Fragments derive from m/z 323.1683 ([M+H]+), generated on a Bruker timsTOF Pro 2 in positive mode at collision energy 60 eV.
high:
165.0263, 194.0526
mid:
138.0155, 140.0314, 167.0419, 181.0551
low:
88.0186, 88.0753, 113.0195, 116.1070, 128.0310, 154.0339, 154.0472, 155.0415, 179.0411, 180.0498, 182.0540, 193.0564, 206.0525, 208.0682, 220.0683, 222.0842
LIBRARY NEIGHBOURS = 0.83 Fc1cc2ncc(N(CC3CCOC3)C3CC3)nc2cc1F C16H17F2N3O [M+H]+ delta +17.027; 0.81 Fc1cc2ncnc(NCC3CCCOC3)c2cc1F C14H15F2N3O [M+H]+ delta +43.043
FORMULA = C16H20F2N4O
SMILES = CC(CO)N1CCCN(c2cnc3cc(F)c(F)cc3n2)CC1
